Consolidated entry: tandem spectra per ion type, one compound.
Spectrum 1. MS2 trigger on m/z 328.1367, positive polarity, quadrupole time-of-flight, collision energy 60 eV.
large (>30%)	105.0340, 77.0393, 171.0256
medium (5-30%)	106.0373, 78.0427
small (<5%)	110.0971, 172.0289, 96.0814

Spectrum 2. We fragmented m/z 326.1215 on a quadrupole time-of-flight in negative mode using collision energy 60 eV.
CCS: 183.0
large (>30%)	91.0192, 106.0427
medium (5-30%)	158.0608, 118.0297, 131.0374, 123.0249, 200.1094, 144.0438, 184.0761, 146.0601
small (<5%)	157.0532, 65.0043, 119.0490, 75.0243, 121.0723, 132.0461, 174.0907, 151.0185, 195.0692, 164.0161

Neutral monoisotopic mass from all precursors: 327.1294 from 328.1367 as [M+H]+, 327.1288 from 326.1215 as [M-H]-.
Empirical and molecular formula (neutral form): C16H19F2NO4. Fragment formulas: from the [M-H]- precursor, 158.0608 C10H8NO-; 123.0249 C7H4FO-; 118.0297 C7H4NO-; 106.0427 C7H6O-; 91.0192 C6H3O-. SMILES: CC1CC(C(=O)O)CC(C)N1Cc1cccc2c1OC(F)(F)O2. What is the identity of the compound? 1-[(2,2-difluoro-1,3-dioxaindan-4-yl)methyl]-2,6-dimethylpiperidine-4-carboxylic acid.
